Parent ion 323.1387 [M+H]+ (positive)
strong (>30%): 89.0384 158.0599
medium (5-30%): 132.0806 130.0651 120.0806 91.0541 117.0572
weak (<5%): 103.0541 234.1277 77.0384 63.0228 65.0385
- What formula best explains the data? C19H18N2O3
- Likely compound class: Carboxylic acids and derivatives
- What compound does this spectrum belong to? EiM08-36801
- Annotated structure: Cn1c(C(=O)NC(Cc2ccccc2)C(=O)O)cc2ccccc21
- Instrument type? Orbitrap ID-X, MSn scans merged into one pseudo-MS2
- Which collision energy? NCE 15/20/40/60 merged
